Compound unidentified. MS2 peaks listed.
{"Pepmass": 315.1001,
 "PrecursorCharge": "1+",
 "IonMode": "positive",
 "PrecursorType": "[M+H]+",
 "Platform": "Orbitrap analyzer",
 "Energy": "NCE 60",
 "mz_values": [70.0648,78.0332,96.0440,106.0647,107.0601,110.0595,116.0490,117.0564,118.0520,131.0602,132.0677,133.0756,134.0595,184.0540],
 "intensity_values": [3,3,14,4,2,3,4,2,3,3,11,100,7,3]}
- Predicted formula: C13H18N2O5S
- Which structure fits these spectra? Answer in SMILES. Cc1cc(=O)c(OCC(=O)NCC2CCS(=O)(=O)C2)c[nH]1
